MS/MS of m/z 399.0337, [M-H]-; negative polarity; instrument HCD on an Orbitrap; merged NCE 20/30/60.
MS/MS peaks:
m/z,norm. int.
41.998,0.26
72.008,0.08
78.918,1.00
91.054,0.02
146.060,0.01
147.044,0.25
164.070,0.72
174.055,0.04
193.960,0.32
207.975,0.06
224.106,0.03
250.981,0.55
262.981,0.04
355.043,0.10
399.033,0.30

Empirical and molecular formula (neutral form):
C19H17BrN2O3
Candidate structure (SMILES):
O=C(Cn1ccc2c(Br)cccc21)NC(Cc1ccccc1)C(=O)O
